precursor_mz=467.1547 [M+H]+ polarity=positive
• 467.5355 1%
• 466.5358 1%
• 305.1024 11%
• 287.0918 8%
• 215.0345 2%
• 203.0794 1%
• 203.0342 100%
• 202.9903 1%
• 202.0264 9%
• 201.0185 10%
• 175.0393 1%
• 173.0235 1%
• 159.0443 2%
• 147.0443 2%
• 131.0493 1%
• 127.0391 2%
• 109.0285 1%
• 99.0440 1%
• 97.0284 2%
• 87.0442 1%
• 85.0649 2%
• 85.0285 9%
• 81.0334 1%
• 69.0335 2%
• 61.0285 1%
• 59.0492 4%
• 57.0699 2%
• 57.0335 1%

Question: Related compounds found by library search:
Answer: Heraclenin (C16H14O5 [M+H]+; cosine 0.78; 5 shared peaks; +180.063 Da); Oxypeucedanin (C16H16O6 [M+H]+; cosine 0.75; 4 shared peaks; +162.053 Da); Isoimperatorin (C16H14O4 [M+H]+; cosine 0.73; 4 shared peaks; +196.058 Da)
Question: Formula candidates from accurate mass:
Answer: C22H26O11 (-0.2 ppm), C19H27FO12 (-2.6 ppm), C17H20F2N10O2S (+3.2 ppm), C29H20F2N2O2 (-4.0 ppm); 157 CHNOPSFCl formulas within 5 ppm
Question: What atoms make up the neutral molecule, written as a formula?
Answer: C22H26O11
Question: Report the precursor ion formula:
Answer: C22H27O11+
Question: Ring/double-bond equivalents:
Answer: 10
Question: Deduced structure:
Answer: c1c2occc2c(OCC(O)C(C)(C)OC2OC(CO)C(O)C(O)C2O)c2ccc(=O)oc12
Question: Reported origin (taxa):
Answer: Prangos pabularia
Question: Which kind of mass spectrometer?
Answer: Orbitrap ID-X
Question: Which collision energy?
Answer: NCE 45
